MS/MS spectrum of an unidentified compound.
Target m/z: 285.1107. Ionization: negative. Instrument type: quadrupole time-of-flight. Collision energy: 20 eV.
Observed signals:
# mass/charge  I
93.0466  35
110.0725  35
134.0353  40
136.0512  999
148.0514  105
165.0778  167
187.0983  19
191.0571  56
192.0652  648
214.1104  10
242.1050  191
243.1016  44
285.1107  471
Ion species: [M-H]-
What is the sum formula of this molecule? C13H14N6O2
Substructures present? amide, pyridine, pyrazole
Q: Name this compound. N-(3-ethyl-1H-pyrazol-5-yl)-2-{3-oxo-2H,3H-[1,2,4]triazolo[4,3-a]pyridin-2-yl}acetamide
Predicted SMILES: CCc1cc(NC(=O)Cn2nc3ccccn3c2=O)[nH]n1
